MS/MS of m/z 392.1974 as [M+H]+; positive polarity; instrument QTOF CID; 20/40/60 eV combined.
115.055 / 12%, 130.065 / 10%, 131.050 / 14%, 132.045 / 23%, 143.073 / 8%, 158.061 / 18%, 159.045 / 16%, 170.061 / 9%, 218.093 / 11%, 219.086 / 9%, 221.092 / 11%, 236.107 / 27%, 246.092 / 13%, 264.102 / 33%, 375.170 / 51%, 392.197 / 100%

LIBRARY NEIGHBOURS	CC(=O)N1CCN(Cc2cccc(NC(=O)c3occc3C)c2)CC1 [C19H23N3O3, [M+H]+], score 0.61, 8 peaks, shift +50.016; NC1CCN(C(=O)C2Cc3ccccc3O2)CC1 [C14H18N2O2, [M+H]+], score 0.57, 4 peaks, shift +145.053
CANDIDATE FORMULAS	C23H25N3O3 (+1.4 ppm), C20H32ClF2NS (-2.8 ppm), C13H31FN3O7P (+4.5 ppm), C14H30N7O2PS (-4.6 ppm), C17H30ClN3O5 (+7.0 ppm); 80 CHNOPSFCl formulas within 10 ppm
FORMULA	C23H25N3O3
FRAGMENTS	375.170 C23H23N2O3+, 264.102 C17H14NO2+, 246.092 C17H12NO+, 236.107 C16H14NO+, 159.045 C10H7O2+, 158.061 C10H8NO+, 132.045 C8H6NO+, 131.050 C9H7O+
GROUPS	amide, tertiary amine, benzene ring, piperidine
SMILES	NC(=O)C1CCN(Cc2cccc(NC(=O)C3=Cc4ccccc4OC3)c2)CC1
NAME	1-{[3-(2H-chromene-3-amido)phenyl]methyl}piperidine-4-carboxamide
